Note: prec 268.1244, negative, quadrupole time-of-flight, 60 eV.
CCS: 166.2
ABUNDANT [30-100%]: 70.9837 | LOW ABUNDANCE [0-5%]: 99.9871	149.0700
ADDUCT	[M-H]-
FORMULA	C11H19N5OS
RDBE	5
SMILES	CC(C)C1CN(C)CCN1C(=O)Nc1cnns1
